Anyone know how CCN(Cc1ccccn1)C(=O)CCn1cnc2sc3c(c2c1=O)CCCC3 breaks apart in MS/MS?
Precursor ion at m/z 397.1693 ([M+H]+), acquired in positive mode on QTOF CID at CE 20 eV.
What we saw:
s (> 30 %) at m/z 191.1186 [C11H15N2O+], 261.0699, 397.1701 [C21H25N4O2S+].
m (5–30 %) at m/z 207.0593 [C10H11N2OS+].
w (≤ 5 %) at m/z 137.1079 [C8H13N2+], 149.1082 [C9H13N2+].
CCS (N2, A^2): 189.9
